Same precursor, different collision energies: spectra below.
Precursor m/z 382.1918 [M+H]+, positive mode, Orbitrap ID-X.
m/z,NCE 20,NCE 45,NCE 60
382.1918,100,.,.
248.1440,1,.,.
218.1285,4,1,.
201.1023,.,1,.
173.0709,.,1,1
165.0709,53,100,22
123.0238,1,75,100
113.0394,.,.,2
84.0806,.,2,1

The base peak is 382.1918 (C22H25FN3O2+) when the collision energy is low and 123.0238 (C7H4FO+) when it is high.
Fragments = 165.0709 C10H10FO+, 123.0238 C7H4FO+
Formula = C22H24FN3O2
Class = Organic oxygen compounds > Organooxygen compounds > Carbonyl compounds
Smiles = O=C(CCCN1CCC(n2c(=O)[nH]c3ccccc32)CC1)c1ccc(F)cc1
Name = Benperidol
